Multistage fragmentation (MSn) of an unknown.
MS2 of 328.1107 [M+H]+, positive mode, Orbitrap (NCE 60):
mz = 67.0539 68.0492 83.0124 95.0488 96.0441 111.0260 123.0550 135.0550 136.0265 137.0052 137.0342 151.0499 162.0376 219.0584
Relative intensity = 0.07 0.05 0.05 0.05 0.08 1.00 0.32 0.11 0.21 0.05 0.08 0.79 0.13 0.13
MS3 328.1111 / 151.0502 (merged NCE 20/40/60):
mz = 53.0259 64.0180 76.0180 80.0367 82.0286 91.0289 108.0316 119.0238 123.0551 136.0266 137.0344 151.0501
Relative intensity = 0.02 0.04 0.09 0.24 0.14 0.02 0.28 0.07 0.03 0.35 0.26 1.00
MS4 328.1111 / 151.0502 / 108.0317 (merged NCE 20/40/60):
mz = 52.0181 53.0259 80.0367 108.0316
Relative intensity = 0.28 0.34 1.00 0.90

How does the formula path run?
C17H18N3O2S+, minus C10H11NS gives C7H7N2O2+, minus C2H3O gives C5H4N2O+
Give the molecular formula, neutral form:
C17H17N3O2S
SMILES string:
COc1ccc(NC(=O)CC(c2ccsc2)n2cccc2)cn1
